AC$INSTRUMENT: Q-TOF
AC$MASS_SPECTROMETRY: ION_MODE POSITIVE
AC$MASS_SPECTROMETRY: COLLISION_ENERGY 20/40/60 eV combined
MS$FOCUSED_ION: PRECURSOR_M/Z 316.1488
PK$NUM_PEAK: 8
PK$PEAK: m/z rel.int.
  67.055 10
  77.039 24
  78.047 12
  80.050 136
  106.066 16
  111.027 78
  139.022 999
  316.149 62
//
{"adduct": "[M+H]+", "formula": "C17H21N3OS", "name": "1-(2,5-dimethylthiophene-3-carbonyl)-4-[(pyridin-4-yl)methyl]piperazine", "smiles": "Cc1cc(C(=O)N2CCN(Cc3ccncc3)CC2)c(C)s1"}
